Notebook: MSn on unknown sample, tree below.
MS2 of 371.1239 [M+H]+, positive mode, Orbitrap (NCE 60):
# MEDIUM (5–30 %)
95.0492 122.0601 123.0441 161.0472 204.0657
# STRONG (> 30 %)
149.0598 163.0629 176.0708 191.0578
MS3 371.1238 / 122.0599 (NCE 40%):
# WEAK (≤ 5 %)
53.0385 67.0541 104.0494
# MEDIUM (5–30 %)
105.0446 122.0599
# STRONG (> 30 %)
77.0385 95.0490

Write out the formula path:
C19H19N2O6+, minus C12H11NO5 gives C7H8NO+
Formula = C19H18N2O6
Smiles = COc1ccc(OC)c2[nH]c(C(=O)NC(C(=O)O)c3ccc(O)cc3)cc12
